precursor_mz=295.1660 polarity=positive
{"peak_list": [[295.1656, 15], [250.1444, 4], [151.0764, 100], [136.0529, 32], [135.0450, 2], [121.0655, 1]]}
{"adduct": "[M+H]+", "formula": "C15H22N2O4", "fragments": "250.1444 C14H20NO3+, 151.0764 C9H11O2+, 136.0529 C8H8O2+", "rdbe": "6", "smiles": "COc1cccc(CN2CCOC(C)C2C(N)=O)c1OC", "name": "(2R,3S)-4-[(2,3-dimethoxyphenyl)methyl]-2-methylmorpholine-3-carboxamide", "instrument": "Bruker timsTOF Pro 2", "collision_energy": "20 eV", "ccs": "163.7"}
